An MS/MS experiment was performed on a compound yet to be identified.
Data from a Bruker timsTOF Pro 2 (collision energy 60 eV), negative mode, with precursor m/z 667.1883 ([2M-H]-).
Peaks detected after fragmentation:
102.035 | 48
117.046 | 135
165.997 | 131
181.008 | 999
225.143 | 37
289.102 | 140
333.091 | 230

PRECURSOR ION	C32H35N4O8S2-
FORMULA	C16H18N2O4S
RDBE	9
SMILES	N1(S(=O)(=O)c2ccccc2C#N)CCC(C2(C(=O)O)CC2)CC1
